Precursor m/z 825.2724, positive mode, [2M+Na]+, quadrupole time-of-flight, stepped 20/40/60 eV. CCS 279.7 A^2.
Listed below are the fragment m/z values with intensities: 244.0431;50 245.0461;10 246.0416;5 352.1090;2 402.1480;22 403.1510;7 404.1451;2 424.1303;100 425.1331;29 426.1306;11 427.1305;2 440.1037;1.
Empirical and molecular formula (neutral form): C20H23N3O4S
Assign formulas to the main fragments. 424.1303 C20H23N3NaO4S+
Annotation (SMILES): CCOC(=O)N1CCN(C(=O)c2ccccc2N(C)C(=O)c2cccs2)CC1
Compound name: ethyl 4-[2-(N-methylthiophene-2-amido)benzoyl]piperazine-1-carboxylate
